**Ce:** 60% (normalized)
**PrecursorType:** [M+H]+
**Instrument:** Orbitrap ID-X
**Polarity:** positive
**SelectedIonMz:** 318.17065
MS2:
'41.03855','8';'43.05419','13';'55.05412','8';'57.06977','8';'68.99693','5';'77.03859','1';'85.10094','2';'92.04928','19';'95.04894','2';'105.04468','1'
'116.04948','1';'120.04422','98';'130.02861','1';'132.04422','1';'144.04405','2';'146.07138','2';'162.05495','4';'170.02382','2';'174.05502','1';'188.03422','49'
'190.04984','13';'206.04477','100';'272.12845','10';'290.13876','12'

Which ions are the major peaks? 206.04477 C10H8NO4+, 190.04984 C10H8NO3+, 188.03422 C10H6NO3+. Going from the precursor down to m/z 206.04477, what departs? C8H16. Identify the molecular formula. C18H23NO4. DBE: 8. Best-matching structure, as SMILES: c1ccc2c(c1)c(O)c(C(=O)OCC)c(=O)n2CCCCCC. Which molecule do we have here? Ethyl 1-hexyl-4-hydroxy-2-oxo-1,2-dihydro-3-quinolinecarboxylate.
